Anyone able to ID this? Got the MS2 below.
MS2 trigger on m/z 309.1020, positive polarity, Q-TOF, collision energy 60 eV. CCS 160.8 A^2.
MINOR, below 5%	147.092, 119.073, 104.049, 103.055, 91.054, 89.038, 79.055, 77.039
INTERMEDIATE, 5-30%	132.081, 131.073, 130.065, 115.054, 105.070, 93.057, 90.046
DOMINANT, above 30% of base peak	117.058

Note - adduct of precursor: [M+H]+
Uncharged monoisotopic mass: 308.0943
Composition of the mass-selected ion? C13H17N4O3S+
Main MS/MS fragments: 132.081 C9H10N+; 131.073 C9H9N+; 130.065 C9H8N+; 117.058 C8H7N+; 115.054 C9H7+; 105.070 C8H9+; 91.054 C7H7+; 90.046 C7H6+
Annotate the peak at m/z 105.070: C8H9+
For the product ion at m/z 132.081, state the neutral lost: C4H7N3O3S
Which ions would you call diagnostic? 91.054 = benzyl/tropylium, 77.039 = phenyl
Candidate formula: C13H16N4O3S
How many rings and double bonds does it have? 8
Which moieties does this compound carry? secondary amine, aniline nitrogen, sulfonamide, benzene ring
SMILES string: Cc1onc(N)c1S(=O)(=O)NCc1ccc2c(c1)CNC2
What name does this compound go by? 3-amino-N-[(2,3-dihydro-1H-isoindol-5-yl)methyl]-5-methyl-1,2-oxazole-4-sulfonamide
